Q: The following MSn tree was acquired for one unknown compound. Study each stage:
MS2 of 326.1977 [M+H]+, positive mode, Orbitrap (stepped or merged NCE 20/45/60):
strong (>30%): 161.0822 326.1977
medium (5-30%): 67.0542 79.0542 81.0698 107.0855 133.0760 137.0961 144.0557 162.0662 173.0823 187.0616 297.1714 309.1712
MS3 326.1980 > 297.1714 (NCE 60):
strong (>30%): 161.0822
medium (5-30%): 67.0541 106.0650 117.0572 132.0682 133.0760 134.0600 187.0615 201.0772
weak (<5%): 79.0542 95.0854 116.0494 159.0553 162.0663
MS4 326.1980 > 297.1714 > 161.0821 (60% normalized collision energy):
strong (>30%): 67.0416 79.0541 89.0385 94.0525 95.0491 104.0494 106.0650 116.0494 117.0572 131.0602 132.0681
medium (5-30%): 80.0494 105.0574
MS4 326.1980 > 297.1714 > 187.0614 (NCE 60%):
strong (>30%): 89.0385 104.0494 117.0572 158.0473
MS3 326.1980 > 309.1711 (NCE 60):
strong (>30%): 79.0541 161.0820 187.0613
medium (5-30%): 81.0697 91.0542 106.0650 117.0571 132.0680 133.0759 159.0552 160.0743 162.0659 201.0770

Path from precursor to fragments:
C18H24N5O+ -(CH3N)-> C17H21N4O+ -(C9H12O)-> C8H9N4+
C18H24N5O+ -(CH3N)-> C17H21N4O+ -(C8H14)-> C9H7N4O+
C18H24N5O+ -(H3N)-> C18H21N4O+
formula	C18H23N5O
smiles	O=C(CC1CNC2CCCCC12)Nc1cncc(-c2ccn[nH]2)c1
